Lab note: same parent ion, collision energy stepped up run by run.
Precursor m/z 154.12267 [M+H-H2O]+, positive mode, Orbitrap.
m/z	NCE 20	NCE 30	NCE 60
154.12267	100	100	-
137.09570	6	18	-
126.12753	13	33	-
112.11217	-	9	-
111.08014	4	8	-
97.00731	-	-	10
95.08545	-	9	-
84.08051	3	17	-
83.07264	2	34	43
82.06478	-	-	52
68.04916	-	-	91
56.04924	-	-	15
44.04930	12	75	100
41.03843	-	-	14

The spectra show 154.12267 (C9H16NO+) as the strongest signal at low energy, with 44.04930 (C2H6N+) taking its place at high energy.
formula	C9H17NO2
smiles	CC(C)(C(=O)O)C1CCCNC1
name	2-methyl-2-(piperidin-3-yl)propanoic acid
